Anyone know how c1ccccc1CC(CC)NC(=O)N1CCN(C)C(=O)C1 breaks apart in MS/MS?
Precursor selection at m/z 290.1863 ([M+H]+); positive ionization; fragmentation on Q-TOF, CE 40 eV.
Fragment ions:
85.076  0.06 / 86.060  0.04 / 87.092  0.09 / 91.055  1.00 / 113.071  0.81 / 115.087  0.12
Ion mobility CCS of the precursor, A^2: 169.2
